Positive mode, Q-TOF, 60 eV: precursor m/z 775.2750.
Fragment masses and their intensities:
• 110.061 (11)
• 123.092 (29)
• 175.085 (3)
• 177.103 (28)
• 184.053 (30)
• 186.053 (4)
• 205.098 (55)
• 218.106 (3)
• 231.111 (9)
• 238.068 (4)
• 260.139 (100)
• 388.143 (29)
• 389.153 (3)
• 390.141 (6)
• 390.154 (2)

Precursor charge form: [2M+H]+
What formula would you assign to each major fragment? 260.139 C14H18N3O2+; 205.098 C11H13N2O2+; 184.053 C9H11ClNO+; 177.103 C10H13N2O+; 123.092 C7H11N2+
Any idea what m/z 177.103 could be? C10H13N2O+
What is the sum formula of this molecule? C20H22ClN3O3
Suggested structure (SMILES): CCN(C(=O)C1CC(=O)N(CCOc2ccccc2Cl)C1)c1cccnc1
Any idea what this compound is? 1-[2-(2-chlorophenoxy)ethyl]-N-ethyl-5-oxo-N-(pyridin-3-yl)pyrrolidine-3-carboxamide
